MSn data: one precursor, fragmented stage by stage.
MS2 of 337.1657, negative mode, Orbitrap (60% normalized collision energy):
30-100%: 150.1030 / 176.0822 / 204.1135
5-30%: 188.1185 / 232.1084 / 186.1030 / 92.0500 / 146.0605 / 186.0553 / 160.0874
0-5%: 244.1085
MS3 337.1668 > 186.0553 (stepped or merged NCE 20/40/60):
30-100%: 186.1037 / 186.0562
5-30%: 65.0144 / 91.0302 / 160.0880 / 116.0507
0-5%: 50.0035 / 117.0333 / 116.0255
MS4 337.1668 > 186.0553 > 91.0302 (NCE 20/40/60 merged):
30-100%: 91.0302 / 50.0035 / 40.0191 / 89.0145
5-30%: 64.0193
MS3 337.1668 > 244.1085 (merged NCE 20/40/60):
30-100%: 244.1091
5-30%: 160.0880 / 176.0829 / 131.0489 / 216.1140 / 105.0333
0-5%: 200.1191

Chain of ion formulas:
C19H21N4O2- -(C8H13N3)-> C11H8NO2-
C19H21N4O2- -(C6H7N)-> C13H14N3O2-
In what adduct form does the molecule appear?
[M-H]-
Empirical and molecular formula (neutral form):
C19H22N4O2
Write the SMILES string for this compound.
O=C(Nc1cc(C2CCCC2)[nH]n1)C1CC(=O)N(c2ccccc2)C1
